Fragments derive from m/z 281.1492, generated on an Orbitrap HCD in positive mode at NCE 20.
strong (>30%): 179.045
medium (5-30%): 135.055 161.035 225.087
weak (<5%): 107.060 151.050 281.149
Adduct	[M+H]+
Neutral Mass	280.1423
Precursor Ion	C14H21N2O4+
Neutral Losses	C4H8 (butene) to 225.087
Formula	C14H20N2O4
Smiles	CCOC(=O)C(NC(=O)OC(C)(C)C)c1ccncc1
